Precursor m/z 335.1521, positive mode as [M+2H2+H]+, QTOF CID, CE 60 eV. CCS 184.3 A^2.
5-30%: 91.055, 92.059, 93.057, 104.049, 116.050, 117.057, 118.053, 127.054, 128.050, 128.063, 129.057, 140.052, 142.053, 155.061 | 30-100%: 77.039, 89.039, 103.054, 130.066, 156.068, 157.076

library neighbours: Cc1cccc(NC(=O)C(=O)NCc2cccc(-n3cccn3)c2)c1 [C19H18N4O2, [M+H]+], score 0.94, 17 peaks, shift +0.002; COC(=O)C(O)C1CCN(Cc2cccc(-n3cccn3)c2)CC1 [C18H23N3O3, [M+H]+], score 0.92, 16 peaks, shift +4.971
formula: C16H18N4O2S
fragments: 118.053 C7H6N2+; 117.057 C8H7N+; 104.049 C7H6N+; 89.039 C7H5+; 77.039 C6H5+
smiles: CC(C)c1nnc(S(=O)(=O)Cc2cccc(C#N)c2)n1C1CC1
